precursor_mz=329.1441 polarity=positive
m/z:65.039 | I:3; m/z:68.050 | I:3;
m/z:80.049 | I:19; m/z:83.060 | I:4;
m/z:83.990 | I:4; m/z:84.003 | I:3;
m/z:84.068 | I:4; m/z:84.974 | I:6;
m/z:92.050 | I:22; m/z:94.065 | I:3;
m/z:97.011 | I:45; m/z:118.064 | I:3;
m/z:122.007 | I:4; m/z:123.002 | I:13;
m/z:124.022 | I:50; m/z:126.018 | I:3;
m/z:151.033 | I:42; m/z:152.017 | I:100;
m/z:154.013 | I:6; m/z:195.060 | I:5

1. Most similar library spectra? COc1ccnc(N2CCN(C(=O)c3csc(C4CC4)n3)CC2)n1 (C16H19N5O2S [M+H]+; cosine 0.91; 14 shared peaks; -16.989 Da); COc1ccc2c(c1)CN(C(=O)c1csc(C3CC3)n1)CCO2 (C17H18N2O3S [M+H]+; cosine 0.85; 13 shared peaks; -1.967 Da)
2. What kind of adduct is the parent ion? [M+H]+
3. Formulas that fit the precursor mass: C13H23ClF2N2O3 (+0.9 ppm), C17H20N4OS (+3.2 ppm), C9H16F4N8O (-4.6 ppm), C8H19F2N8O2P (+9.6 ppm), C11H25ClN4O3S (+9.9 ppm); 48 CHNOPSFCl formulas within 10 ppm
4. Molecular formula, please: C17H20N4OS
5. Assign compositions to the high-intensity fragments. 152.017 C7H6NOS+; 151.033 C7H7N2S+; 124.022 C6H6NS+
6. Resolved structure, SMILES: c1ccnc(CN2CCN(C(=O)c3csc(C4CC4)n3)CC2)c1
7. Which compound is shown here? 1-(2-cyclopropyl-1,3-thiazole-4-carbonyl)-4-[(pyridin-2-yl)methyl]piperazine
8. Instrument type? Bruker timsTOF Pro 2
9. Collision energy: 60 eV
10. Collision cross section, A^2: 183.0
